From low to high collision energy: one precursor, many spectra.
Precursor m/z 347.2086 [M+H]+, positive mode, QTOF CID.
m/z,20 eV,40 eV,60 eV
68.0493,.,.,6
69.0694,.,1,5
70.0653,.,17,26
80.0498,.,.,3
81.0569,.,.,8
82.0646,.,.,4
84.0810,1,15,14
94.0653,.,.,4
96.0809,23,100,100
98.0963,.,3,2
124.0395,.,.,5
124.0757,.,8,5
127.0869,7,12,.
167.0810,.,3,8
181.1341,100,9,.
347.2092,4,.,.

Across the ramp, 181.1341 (C10H17N2O+) is the base peak at the low end and 96.0809 (C6H10N+) at the high end.
Suggest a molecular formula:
C18H26N4O3
Exam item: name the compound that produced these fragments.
N,N-dimethyl-6-[(1-{[(prop-2-en-1-yl)carbamoyl]methyl}piperidin-4-yl)oxy]pyridine-3-carboxamide
Canonical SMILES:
C=CCNC(=O)CN1CCC(Oc2ccc(C(=O)N(C)C)cn2)CC1
